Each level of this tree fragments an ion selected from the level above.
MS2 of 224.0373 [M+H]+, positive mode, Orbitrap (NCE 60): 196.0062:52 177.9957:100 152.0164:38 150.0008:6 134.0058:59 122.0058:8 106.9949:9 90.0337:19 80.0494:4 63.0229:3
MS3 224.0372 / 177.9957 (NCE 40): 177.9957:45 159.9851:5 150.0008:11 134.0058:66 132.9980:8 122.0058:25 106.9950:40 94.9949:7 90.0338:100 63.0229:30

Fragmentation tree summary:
C10H10NO3S+, minus C2H6O gives C8H4NO2S+
Best-fit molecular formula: C10H9NO3S. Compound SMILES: CCOc1ccnc2sc(C(=O)O)cc12.
